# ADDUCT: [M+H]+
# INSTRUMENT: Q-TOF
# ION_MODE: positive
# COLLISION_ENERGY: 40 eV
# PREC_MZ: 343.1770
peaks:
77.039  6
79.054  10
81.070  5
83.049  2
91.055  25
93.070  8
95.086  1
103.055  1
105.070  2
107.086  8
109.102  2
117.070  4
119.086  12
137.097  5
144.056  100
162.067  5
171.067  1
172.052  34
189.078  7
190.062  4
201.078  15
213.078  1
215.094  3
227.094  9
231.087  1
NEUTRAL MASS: 342.1692
FORMULA: C18H22N4O3
RDBE: 10
SMILES: C(=O)(NCC1CCC2(CCOCC2)O1)c1cc(-n2cccn2)ccn1
